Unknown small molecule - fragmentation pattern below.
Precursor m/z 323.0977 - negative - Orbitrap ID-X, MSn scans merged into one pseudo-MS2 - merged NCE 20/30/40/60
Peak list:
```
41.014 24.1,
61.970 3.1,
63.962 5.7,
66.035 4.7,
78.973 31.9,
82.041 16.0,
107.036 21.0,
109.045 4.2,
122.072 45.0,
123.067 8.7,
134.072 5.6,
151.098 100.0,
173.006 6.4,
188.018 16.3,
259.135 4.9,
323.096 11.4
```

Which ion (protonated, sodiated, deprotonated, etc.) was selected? [M-H]-. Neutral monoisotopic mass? 324.1056. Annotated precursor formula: C14H16FN4O2S-. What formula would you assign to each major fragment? 151.098 C7H11N4-, 122.072 C6H8N3-, 107.036 C4H3N4-, 82.041 C3H4N3-, 78.973 HNO2S-. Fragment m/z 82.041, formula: C3H4N3-. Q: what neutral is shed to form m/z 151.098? C7H5FO2S. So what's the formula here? C14H17FN4O2S. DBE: 8. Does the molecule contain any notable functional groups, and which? sulfonamide; benzene ring; pyrrolidine; aryl fluoride. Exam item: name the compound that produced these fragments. 3-{1-[(3-FLUOROPHENYL)METHANESULFONYL]PYRROLIDIN-2-YL}-5-METHYL-4H-1,2,4-TRIAZOLE. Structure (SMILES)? Cc1nc(C2CCCN2S(=O)(=O)Cc2cccc(F)c2)n[nH]1.
